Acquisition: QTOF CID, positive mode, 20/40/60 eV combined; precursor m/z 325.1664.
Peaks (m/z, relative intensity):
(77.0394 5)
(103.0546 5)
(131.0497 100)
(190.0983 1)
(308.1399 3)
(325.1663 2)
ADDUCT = [M+H]+
NEUTRAL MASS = 324.1586
FORMULA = C18H20N4O2
GROUPS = amide; secondary amine; benzene ring; furan; pyrazole
SMILES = NC(=O)c1cnn2c1CC(CNCc1cc3ccccc3o1)CC2
